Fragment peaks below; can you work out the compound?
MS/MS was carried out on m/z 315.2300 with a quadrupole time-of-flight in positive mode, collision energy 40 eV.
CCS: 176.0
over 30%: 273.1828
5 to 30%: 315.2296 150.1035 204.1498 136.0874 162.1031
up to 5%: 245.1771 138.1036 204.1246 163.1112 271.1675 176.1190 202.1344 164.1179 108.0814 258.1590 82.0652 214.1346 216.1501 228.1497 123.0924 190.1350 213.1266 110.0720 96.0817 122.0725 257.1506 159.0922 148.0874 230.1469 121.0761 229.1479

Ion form [M+H]+; neutral M computed as 315.2300 - 1.0073 = 314.2227.
Candidate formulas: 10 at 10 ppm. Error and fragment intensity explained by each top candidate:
C17H26N6 +2.6 ppm, 99%
C16H31ClN4 -3.2 ppm, 59%
C16H30N2O4 +6.9 ppm, 72%
C17H26N6 explains the most fragment signal, so it is taken as the formula (+2.6 ppm, 8 rings plus double bonds).
Breaking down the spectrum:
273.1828 C14H21N6+, loss of propene (C3H6)
204.1498 C12H18N3+, loss of C5H9N3
163.1112 C9H13N3+, loss of C8H14N3
162.1031 C9H12N3+, loss of C8H15N3
150.1035 C8H12N3+, loss of C9H15N3
138.1036 C7H12N3+, loss of C10H15N3
136.0874 C7H10N3+, loss of C10H17N3
Bond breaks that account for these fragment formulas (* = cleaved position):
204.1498 *C1CCN(c2ccnc(C(C)C)n2)CC1
Hence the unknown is CC(C)c1nccc(N2CCC(c3nncn3C(C)C)CC2)n1, corresponding to C17H26N6.
